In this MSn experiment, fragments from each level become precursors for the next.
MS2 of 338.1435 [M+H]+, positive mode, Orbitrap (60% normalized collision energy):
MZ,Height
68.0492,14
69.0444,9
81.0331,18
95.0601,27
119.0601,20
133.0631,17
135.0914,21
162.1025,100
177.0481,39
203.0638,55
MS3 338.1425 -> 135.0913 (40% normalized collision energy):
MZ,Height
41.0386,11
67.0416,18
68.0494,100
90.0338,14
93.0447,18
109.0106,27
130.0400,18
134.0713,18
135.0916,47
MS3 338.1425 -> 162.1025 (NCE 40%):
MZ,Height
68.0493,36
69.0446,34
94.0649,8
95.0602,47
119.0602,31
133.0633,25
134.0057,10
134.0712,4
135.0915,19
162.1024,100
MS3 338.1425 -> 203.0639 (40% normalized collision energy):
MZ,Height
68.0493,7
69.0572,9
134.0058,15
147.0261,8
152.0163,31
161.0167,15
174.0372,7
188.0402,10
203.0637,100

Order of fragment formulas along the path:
C18H20N5S+ -(C9H8N2S)-> C9H12N3+
C18H20N5S+ -(C7H9N3)-> C11H11N2S+
Q: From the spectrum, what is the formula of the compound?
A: C18H19N5S
Q: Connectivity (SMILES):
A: c1ccc2c(N3CCN(c4ccnc(C5CC5)n4)CC3)nsc2c1
